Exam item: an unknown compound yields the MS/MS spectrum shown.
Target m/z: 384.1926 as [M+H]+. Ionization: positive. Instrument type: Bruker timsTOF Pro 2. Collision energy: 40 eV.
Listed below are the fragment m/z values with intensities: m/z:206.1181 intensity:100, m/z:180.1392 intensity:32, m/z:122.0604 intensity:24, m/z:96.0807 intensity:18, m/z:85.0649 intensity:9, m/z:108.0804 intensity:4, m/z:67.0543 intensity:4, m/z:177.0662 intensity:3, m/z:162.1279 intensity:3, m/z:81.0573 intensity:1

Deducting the [M+H]+ adduct from the precursor gives 384.1926 - 1.0073 = 383.1853 Da.
Candidate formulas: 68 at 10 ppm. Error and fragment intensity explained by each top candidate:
C14H25N9O2S +0.3 ppm, 98%
C18H26FN3O5 -0.8 ppm, 98%
C21H25N3O4 +2.1 ppm, 98%
C16H26ClN7O2 +4.4 ppm, 98%
Candidate C21H25N3O4 preferred (+2.1 ppm, RDBE 11); candidates such as C14H25N9O2S achieve the same coverage only with more heteroatom kinds.
Sub-formulas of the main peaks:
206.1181 C12H16NO2+, loss of C9H10N2O2
180.1392 C11H18NO+, loss of C10H8N2O3
177.0662 C9H9N2O2+, loss of C12H17NO2
122.0604 C7H8NO+, loss of C14H18N2O3
108.0804 C7H10N+, loss of C14H16N2O4
96.0807 C6H10N+, loss of C15H16N2O4
85.0649 C5H9O+, loss of C16H17N3O3
67.0543 C5H7+, loss of C16H19N3O4
Putative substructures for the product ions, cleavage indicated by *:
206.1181 *C(=O)c1cc(C)n(C2CCCOC2)c1C
180.1392 *c1cc(C)n(C2CCCOC2)c1C
177.0662 *Nc1ccc2c(c1)NC(=O)C(C)O2
122.0604 *C(=O)c1cc(C)n(*)c1C
Hit: 2,5-dimethyl-N-(2-methyl-3-oxo-3,4-dihydro-2H-1,4-benzoxazin-6-yl)-1-(oxan-3-yl)-1H-pyrrole-3-carboxamide, C21H25N3O4, Cc1cc(C(=O)Nc2ccc3c(c2)NC(=O)C(C)O3)c(C)n1C1CCCOC1
